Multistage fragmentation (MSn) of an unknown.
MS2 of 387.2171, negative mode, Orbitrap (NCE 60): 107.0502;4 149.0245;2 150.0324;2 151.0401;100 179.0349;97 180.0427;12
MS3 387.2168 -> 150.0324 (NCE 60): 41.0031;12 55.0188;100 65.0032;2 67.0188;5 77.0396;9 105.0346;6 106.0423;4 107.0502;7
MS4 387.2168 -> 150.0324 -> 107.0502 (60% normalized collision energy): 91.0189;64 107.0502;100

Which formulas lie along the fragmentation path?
C23H31O5- -(C15H25O2)-> C8H6O3-
1. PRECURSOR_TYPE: [M-H]-
2. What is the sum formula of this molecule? C23H32O5
3. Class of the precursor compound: Organooxygen compounds / Carbonyl compounds
4. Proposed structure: C1(C)CCC2C(=CCC(O)C2(C)C)C1(C)Cc1c(O)cc(CO)c(C=O)c1O
5. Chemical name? Myrothecisin D
